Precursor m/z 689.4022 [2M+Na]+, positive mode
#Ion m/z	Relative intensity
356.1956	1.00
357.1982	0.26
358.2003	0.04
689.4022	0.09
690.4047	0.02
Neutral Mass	333.2052
Formula	C18H27N3O3
Precursor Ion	C36H54N6NaO6+
Fragments	356.1956 C18H27N3NaO3+
Instrument	Bruker timsTOF Pro 2
Collision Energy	20 eV
Ccs	259.9
